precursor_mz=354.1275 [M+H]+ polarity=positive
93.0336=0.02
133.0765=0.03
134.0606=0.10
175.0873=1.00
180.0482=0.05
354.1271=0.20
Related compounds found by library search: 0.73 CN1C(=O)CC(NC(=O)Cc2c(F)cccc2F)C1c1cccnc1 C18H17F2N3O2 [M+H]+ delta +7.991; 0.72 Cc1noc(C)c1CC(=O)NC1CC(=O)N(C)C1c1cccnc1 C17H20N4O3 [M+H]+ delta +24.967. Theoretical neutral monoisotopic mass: 353.1198. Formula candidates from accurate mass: C15H22ClF2NO4 (-0.9 ppm), C19H19N3O2S (+1.2 ppm), C9H20FN9OS2 (-4.0 ppm); 82 CHNOPSFCl formulas within 10 ppm. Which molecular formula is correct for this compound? C19H19N3O2S. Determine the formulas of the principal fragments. 134.0606 C8H8NO+. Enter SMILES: CC(=O)Nc1ccc(Oc2nc(C)nc3sc4c(c23)CCCC4)cc1. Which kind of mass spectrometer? Bruker timsTOF Pro 2. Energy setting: 40 eV. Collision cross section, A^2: 191.8.
